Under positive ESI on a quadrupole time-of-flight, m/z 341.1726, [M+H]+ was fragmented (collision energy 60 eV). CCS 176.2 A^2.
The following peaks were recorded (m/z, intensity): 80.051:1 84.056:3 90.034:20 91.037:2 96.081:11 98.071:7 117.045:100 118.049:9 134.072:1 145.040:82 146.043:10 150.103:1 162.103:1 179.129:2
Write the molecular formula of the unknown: C17H20N6O2. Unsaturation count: 11. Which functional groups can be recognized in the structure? amide; alcohol; benzene ring; piperidine; imidazole. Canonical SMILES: C1(O)(Cc2nncn2C)CCCN(C(=O)c2cccc3[nH]cnc23)C1. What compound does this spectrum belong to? 1-(1H-1,3-benzodiazole-4-carbonyl)-3-[(4-methyl-4H-1,2,4-triazol-3-yl)methyl]piperidin-3-ol.
